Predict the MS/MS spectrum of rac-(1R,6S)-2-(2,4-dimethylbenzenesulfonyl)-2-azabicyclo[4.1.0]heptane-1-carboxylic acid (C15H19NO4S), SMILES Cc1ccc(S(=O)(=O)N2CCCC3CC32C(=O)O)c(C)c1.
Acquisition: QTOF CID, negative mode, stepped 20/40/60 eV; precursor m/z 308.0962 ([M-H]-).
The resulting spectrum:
63.9618:10[O2S-] 64.9691:7[HO2S-] 152.0267:9 169.0335:37[C8H9O2S-] 264.1072:37[C14H18NO2S-] 308.0966:100[C15H18NO4S-]
